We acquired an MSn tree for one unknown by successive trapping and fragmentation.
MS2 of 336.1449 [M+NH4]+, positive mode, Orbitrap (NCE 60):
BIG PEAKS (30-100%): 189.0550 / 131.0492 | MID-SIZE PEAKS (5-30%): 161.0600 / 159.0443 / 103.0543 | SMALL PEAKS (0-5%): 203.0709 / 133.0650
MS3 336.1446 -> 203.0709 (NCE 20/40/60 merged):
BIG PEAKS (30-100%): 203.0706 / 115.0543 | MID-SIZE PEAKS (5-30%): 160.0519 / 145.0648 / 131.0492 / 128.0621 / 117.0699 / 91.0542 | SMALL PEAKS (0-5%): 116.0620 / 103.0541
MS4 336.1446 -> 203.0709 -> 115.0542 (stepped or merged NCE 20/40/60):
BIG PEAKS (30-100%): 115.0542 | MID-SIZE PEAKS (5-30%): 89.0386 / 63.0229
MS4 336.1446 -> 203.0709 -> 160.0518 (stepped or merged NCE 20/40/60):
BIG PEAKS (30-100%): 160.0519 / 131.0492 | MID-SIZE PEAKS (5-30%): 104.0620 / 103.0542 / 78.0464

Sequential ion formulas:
C17H22NO6+ -(C5H11NO3)-> C12H11O3+ -(C2H3O)-> C10H8O2+
{"formula": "C17H18O6", "class": "Phenylpropanoids and polyketides > Coumarins and derivatives", "np_class": "Shikimates and Phenylpropanoids > Coumarins", "name": "Hainanmurpanin", "smiles": "COc1ccc2ccc(=O)oc2c1C(OC(C)=O)C(=O)C(C)C"}
